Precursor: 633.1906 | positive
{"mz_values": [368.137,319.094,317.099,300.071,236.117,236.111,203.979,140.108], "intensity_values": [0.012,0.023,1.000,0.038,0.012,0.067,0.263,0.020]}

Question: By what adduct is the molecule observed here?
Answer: [2M+H]+
Question: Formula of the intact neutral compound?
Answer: C13H20N2O3S2
Question: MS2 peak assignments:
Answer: 300.071 C13H18NO3S2+, 236.111 C13H18NOS+, 203.979 C6H6NO3S2+
Question: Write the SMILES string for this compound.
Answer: CCC1(C)CCN(C(=O)c2sc(S(N)(=O)=O)cc2C)C1
Question: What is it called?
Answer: 5-(3-ethyl-3-methylpyrrolidine-1-carbonyl)-4-methylthiophene-2-sulfonamide
Question: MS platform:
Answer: Bruker timsTOF Pro 2
Question: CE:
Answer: 60 eV
Question: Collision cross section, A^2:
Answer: 243.3
